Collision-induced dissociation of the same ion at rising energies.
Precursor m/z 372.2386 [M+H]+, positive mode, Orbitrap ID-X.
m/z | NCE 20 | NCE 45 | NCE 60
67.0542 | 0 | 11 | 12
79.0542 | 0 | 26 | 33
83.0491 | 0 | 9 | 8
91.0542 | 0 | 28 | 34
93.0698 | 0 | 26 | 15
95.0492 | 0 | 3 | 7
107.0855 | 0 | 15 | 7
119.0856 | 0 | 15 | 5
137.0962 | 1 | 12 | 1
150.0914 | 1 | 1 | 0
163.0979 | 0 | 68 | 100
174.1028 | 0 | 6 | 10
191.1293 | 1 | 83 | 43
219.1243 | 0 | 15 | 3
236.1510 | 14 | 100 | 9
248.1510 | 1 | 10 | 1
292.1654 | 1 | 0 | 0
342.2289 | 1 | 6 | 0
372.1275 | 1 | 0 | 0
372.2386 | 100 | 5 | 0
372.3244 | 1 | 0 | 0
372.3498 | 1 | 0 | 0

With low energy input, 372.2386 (C20H30N5O2+) is the prominent product ion; with high energy input, 163.0979 (C8H11N4+) is.
Major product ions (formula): 248.1510 C12H18N5O+; 236.1510 C11H18N5O+; 219.1243 C11H15N4O+; 191.1293 C10H15N4+; 163.0979 C8H11N4+; 137.0962 C9H13O+; 119.0856 C9H11+; 107.0855 C8H11+
Predicted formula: C20H29N5O2
Can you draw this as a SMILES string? Cc1nc(C(=O)N2CC=CCC23CCOCC3)nc(N2CCC(N)C2)c1C
